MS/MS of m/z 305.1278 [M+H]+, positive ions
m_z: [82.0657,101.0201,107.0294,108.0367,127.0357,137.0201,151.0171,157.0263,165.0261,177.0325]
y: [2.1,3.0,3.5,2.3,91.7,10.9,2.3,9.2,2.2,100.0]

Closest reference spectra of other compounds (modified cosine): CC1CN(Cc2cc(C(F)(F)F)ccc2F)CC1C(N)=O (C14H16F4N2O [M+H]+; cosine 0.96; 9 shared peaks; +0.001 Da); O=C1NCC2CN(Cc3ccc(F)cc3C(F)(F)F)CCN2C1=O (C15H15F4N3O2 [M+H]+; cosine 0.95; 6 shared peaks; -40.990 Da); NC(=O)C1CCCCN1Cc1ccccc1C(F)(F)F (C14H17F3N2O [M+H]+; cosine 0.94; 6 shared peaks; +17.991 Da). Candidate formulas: C9H14F2N8O2 (-0.8 ppm), C14H16F4N2O (+2.1 ppm), C11H23ClF2N2OS (+5.8 ppm), C7H19F2N6O3P (-6.3 ppm), C9H23ClFN4O2P (-8.5 ppm); 43 CHNOPSFCl formulas within 10 ppm. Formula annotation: C14H16F4N2O. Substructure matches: amide, tertiary amine, benzene ring, pyrrolidine, trifluoromethyl, aryl fluoride. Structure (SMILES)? CC1CN(Cc2ccc(F)c(C(F)(F)F)c2)CC1C(N)=O. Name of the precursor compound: (3S,4S)-1-{[4-fluoro-3-(trifluoromethyl)phenyl]methyl}-4-methylpyrrolidine-3-carboxamide. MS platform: Bruker timsTOF Pro 2. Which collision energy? 60 eV. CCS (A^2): 167.2.
